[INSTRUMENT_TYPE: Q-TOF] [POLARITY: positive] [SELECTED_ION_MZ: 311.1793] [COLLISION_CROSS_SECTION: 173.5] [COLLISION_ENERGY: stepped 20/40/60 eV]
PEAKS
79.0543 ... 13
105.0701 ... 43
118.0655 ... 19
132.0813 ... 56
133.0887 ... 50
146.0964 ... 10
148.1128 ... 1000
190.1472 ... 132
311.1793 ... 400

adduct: [M+H]+
candidate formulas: C9H26N8S2 (-0.5 ppm), C16H26N2O2S (+1.7 ppm), C13H28Cl2N4 (+9.4 ppm), C14H25F3N2S (+9.6 ppm); 26 CHNOPSFCl formulas within 10 ppm
formula: C16H26N2O2S
fragments: 190.1472 C12H18N2+, 148.1128 C10H14N+, 133.0887 C9H11N+, 132.0813 C9H10N+, 105.0701 C8H9+
smiles: CCCCS(=O)(=O)N1CCN(c2cccc(C)c2C)CC1
